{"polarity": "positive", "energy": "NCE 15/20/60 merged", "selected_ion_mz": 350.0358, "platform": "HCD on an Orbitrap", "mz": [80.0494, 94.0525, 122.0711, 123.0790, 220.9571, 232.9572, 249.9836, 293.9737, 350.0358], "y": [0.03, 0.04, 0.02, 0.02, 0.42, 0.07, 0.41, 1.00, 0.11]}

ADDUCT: [M+H]+
NEUTRAL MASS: 349.0287
FORMULA: C11H16IN3O2
SMILES: CC(C)(C)OC(=O)N1CCc2nc(I)[nH]c2C1
